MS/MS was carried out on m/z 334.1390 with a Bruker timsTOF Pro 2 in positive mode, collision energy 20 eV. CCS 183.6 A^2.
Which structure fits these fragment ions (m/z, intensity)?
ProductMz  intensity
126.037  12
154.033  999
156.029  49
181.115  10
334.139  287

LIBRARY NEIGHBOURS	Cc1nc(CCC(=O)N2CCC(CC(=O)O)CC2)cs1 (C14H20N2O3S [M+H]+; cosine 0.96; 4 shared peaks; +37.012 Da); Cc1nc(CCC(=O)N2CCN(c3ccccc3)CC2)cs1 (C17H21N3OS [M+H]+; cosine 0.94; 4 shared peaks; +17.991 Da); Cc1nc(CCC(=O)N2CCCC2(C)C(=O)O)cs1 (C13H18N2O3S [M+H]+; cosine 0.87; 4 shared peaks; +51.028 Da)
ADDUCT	[M+H]+
CANDIDATE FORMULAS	C12H23F3NO4P (+0.1 ppm), C14H21F2N3O2S (-1.6 ppm), C17H20FN3OS (+1.8 ppm), C17H15N7O (-6.3 ppm), C22H20ClN (+9.9 ppm); 53 CHNOPSFCl formulas within 10 ppm
FORMULA	C17H20FN3OS
PRECURSOR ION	C17H21FN3OS+
SMILES	Cc1nc(CCC(=O)N2CCN(c3ccc(F)cc3)CC2)cs1
